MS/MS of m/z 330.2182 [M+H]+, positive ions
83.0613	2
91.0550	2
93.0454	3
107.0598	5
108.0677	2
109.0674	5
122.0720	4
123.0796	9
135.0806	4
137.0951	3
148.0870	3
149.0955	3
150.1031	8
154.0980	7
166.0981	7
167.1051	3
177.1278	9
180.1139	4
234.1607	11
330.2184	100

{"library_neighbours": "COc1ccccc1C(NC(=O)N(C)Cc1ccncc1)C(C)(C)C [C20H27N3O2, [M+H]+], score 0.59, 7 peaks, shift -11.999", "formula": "C19H27N3O2", "rdbe": "8", "smiles": "CCc1ccc(C2CC(C)CCN2c2cc(C)nc(COC)n2)o1", "instrument": "Bruker timsTOF Pro 2", "collision_energy": "stepped 20/40/60 eV", "ccs": "186.5"}
